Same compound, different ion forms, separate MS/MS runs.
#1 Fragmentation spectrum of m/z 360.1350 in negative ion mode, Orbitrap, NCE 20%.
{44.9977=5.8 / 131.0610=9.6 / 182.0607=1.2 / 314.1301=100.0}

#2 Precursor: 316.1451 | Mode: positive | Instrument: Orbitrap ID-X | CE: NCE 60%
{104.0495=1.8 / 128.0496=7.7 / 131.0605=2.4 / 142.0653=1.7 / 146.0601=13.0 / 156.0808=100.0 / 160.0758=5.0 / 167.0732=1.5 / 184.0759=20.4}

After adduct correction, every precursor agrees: 315.1368 from 360.1350 as [M+HCOO]-, 315.1378 from 316.1451 as [M+H]+.
Anyone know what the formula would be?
C20H17N3O
Interpreted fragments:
from the [M+HCOO]- precursor, 314.1301 C20H16N3O-, 131.0610 C8H7N2-
Give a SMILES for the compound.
O=C(CCc1ccc2ccccc2n1)Nc1cccc2cc[nH]c12
Compound:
N-(1H-indol-7-yl)-3-(quinolin-2-yl)propanamide
